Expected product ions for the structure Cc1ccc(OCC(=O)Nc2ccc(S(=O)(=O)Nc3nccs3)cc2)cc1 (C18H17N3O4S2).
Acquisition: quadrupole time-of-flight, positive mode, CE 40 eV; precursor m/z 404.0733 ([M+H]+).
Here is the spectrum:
strong (>30%): 133.052 [C8H7NO+] 107.049 [C7H7O+] 132.045 [C8H6NO+] 212.108 [C14H14NO+] 134.060 [C8H8NO+] 104.050 [C7H6N+] 197.084 100.009 [C3H4N2S+] 101.017 [C3H5N2S+] 121.065 [C8H9O+]
medium (5-30%): 106.065 [C7H8N+] 194.097 [C14H12N+]
Collision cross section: 205.8
